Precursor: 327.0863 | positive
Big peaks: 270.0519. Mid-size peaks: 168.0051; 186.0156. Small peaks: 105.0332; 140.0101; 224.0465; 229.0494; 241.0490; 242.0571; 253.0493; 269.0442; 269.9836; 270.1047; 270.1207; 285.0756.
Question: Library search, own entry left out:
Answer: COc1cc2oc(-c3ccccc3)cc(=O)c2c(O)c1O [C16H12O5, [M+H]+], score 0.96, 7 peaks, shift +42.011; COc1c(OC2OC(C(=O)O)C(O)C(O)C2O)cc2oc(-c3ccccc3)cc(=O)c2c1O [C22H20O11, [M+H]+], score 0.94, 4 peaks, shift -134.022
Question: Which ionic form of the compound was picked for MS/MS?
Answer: [M+H]+
Question: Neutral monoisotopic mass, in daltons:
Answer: 326.0790
Question: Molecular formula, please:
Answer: C18H14O6
Question: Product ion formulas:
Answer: 285.0756 C16H13O5+, 270.0519 C15H10O5+
Question: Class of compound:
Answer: Flavonoids
Question: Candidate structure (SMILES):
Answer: COc1c(OC(C)=O)cc(O)c2c(=O)cc(-c3ccccc3)oc12
Question: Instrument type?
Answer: Orbitrap ID-X
Question: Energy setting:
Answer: 60% (normalized)
